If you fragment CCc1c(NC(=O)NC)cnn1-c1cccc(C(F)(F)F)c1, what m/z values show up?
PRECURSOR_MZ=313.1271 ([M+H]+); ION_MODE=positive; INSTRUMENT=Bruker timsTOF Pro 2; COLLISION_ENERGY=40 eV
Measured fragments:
282.086 (100), 239.080 (38), 212.068 (22), 200.067 (21), 267.062 (21), 254.054 (21), 219.073 (19), 199.058 (18), 172.040 (16), 226.069 (15), 227.064 (14), 122.048 (13), 198.055 (12), 211.050 (9), 262.079 (9), 170.082 (8), 186.054 (8), 222.053 (7), 145.027 (7), 265.059 (7)
Collision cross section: 172.3
